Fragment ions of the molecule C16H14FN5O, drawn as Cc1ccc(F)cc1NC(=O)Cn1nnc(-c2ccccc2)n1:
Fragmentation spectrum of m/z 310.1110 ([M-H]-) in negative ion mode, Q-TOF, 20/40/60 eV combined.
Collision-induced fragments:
strong (>30%): 102.0358 117.0465 145.0522 [C7H5N4-] 159.0675 [C8H7N4-] 282.1049 310.1111 [C16H13FN5O-]
medium (5-30%): 89.0397 [C7H5-] 104.0507 [C7H6N-]
